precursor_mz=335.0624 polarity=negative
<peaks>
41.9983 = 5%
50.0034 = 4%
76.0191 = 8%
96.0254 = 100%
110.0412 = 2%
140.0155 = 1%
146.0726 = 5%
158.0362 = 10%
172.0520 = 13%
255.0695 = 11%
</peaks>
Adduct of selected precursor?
[M-H]-
Assigned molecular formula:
C14H13FN4O3S
Formula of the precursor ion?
C14H12FN4O3S-
Which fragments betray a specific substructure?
41.9983 = cyanate
Tentative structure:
CN1c2ccc(NC(=O)c3cncc(F)c3)cc2N(C)S1(=O)=O
Instrument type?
Orbitrap ID-X
Which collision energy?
60% (normalized)
